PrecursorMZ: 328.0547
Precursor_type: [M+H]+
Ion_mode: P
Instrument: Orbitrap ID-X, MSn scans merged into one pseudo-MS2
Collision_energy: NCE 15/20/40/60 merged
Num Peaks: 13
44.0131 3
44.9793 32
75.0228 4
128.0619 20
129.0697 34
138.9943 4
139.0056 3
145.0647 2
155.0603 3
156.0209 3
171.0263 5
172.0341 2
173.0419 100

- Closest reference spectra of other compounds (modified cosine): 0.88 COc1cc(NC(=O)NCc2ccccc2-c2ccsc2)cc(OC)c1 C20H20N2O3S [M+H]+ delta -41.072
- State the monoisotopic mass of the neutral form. 327.0485
- Chemical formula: C18H14ClNOS
- Annotated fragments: 173.0419 C11H9S+; 171.0263 C11H7S+; 156.0209 C7H7ClNO+; 138.9943 C7H4ClO+; 75.0228 C6H3+
- If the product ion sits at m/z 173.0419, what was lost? C7H6ClNO
- Report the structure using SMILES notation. O=C(NCc1ccccc1-c1ccsc1)c1cccc(Cl)c1
